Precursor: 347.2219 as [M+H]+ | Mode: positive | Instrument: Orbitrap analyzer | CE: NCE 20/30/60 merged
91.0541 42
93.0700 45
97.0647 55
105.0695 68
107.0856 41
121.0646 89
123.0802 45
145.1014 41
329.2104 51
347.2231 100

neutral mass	346.2144
formula	C21H30O4
precursor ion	C21H31O4+
fragments	121.0646 C8H9O+; 105.0695 C8H9+; 97.0647 C6H9O+
class	Hydroxysteroids
smiles	CC12CCC(=O)C=C1CCC1C2C(O)CC2(C)C(C(=O)CO)CCC12
name	Corticosterone
reported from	Homo sapiens
